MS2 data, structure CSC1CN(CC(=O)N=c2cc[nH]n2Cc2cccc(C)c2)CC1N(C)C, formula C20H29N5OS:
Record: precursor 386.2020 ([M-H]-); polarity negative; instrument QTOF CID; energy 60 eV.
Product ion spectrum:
81.034 76; 82.031 5 C4H4NO-; 94.041 10 C4H4N3-; 106.030 33; 108.021 100 C4H2N3O-; 184.089 33 C11H10N3-; 186.104 25 C11H12N3-; 293.141 61 C17H17N4O-
